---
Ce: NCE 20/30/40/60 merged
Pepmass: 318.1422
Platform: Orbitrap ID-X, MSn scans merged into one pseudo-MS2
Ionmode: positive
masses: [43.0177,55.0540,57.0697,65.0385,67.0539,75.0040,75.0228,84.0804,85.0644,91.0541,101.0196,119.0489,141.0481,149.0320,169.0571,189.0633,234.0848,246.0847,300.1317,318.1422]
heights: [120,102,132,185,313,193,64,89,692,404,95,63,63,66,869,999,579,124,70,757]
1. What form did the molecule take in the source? [M+H]+
2. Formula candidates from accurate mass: C14H18F3N3O2 (-0.6 ppm), C7H18F3N9S (-2.8 ppm), C17H20FN3S (-4.0 ppm); 19 CHNOPSFCl formulas within 5 ppm
3. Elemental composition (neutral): C14H18F3N3O2
4. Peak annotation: 234.0848 C9H11F3N3O+; 189.0633 C8H8F3N2+; 169.0571 C8H7F2N2+; 85.0644 C5H9O+; 67.0539 C5H7+
5. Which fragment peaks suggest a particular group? 57.0697 = butyl cation
6. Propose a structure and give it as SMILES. O=C(Cn1nc(C(F)(F)F)cc1C1CC1)NCC1CCCO1
7. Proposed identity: 2-[5-cyclopropyl-3-(trifluoromethyl)-1H-pyrazol-1-yl]-N-(tetrahydro-2-furanylmethyl)acetamide
